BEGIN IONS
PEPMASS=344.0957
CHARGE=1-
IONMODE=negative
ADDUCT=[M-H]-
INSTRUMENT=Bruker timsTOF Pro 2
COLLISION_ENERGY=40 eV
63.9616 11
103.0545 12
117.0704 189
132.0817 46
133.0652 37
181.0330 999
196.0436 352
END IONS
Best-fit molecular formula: C18H19NO4S
Functional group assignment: carboxylic acid; sulfonamide; benzene ring
Exam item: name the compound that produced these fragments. (2R)-2-(2,3-dihydro-1H-indene-5-sulfonamido)-3-phenylpropanoic acid
2D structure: O=C(O)C(Cc1ccccc1)NS(=O)(=O)c1ccc2c(c1)CCC2
